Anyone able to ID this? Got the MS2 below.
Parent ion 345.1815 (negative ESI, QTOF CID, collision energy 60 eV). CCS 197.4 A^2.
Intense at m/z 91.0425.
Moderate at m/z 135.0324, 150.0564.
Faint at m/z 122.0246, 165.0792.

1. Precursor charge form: [M-H]-
2. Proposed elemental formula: C19H26N2O4
3. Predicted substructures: ester, amide, methoxy, benzene ring
4. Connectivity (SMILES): COC(=O)c1cccc(NC(=O)C2(CC(=O)NC(C)C)CCCC2)c1
5. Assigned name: methyl 3-(1-{[(propan-2-yl)carbamoyl]methyl}cyclopentaneamido)benzoate
